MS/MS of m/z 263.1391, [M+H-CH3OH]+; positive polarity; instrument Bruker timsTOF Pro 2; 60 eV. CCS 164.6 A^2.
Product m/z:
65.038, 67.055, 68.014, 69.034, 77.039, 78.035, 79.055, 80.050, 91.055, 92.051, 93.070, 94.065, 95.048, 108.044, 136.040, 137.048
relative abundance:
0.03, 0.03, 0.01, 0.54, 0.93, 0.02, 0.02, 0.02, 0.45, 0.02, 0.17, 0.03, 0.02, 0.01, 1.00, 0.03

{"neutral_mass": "294.1580", "formula": "C15H22N2O4", "fragments": "136.040 C7H6NO2+; 93.070 C7H9+; 91.055 C7H7+; 77.039 C6H5+; 69.034 C4H5O+", "groups": "ester; amide; methoxy", "smiles": "C1CC1c1cc(C(=O)NCC(CC(C)C)C(=O)OC)no1"}
